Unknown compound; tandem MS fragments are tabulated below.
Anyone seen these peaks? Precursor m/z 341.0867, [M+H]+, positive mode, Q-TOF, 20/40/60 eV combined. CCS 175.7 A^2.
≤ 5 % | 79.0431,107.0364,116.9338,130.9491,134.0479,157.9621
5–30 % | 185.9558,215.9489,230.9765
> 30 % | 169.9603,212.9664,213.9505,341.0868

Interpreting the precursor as [M+H]+ gives M = 341.0867 - 1.0073, i.e. 340.0794 Da.
The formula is C15H21BrN2O2 (+2.3 ppm, RDBE 6).
Product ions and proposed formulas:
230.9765 C7H8BrN2O2+, loss of C8H14
213.9505 C7H5BrNO2+, loss of C8H17N
212.9664 C7H6BrN2O+, loss of C8H16O
185.9558 C6H5BrNO+, loss of C9H17NO
169.9603 C6H5BrN+, loss of C9H17NO2
107.0364 C6H5NO+, loss of C9H17BrNO
Assigned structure Cn1cc(Br)c(=O)c(C(=O)NCC(C)(C)C2CCC2)c1; molecular formula C15H21BrN2O2.
